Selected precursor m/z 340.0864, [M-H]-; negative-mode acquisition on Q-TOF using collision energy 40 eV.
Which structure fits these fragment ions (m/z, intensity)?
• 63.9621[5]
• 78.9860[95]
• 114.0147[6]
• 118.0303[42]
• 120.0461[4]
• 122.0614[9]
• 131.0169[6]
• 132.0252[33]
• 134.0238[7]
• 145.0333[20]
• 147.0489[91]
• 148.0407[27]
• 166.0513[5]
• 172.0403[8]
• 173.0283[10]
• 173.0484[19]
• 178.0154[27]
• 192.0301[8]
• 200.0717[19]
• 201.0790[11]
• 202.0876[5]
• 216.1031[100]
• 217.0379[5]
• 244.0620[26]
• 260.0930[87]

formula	C15H19NO6S
smiles	COc1cc(NC(=O)C2(S(C)(=O)=O)CCCC2)ccc1C(=O)O
